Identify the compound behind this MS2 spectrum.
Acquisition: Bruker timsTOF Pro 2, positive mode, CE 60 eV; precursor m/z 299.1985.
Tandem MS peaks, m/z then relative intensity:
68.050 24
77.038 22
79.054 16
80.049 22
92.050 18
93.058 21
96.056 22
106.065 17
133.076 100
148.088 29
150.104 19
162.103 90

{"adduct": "[M+H]+", "neutral_mass": "298.1906", "precursor_ion": "C16H23N6+", "fragments": "162.103 C9H12N3+, 148.088 C8H10N3+, 133.076 C8H9N2+, 80.049 C5H6N+, 68.050 C4H6N+", "formula": "C16H22N6", "rdbe": "9", "groups": "aniline nitrogen, piperidine, pyrazole, pyrimidine", "smiles": "Cc1cc(N2CCC(c3cc(N)[nH]n3)CC2)nc(C2CC2)n1"}
